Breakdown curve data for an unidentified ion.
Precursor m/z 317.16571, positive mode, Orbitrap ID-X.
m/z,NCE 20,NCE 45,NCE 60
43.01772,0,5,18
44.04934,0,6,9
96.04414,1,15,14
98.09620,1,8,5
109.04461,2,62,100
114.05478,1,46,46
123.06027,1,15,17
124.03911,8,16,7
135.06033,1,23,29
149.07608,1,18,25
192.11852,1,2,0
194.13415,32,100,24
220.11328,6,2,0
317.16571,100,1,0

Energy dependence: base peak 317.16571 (C18H22FN2O2+) at low CE -> 109.04461 (C7H6F+) at high CE.
Adduct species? [M+H]+
Write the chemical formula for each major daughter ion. 194.13415 C12H17FN+; 149.07608 C10H10F+; 135.06033 C9H8F+; 124.03911 C6H6NO2+; 123.06027 C8H8F+; 109.04461 C7H6F+; 96.04414 C5H6NO+; 43.01772 C2H3O+
What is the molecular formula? C18H21FN2O2
Give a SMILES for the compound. Cc1cc(CC(=O)N2CCCC(c3ccc(F)cc3)CC2)no1
